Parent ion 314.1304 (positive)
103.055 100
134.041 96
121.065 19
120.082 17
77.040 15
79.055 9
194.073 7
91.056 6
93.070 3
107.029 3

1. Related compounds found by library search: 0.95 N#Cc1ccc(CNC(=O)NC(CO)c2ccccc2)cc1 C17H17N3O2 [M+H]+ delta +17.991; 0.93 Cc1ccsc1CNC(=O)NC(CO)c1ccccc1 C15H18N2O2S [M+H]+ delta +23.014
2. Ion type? [M+H]+
3. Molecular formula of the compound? C17H16FN3O2
4. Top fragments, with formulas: 194.073 C9H9FN3O+, 134.041 C8H5FN+, 93.070 C7H9+
5. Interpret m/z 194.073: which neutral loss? C8H8O
6. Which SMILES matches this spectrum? N#Cc1ccc(F)c(CNC(=O)NC(CO)c2ccccc2)c1
7. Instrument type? Bruker timsTOF Pro 2
8. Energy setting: 40 eV
9. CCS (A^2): 171.3
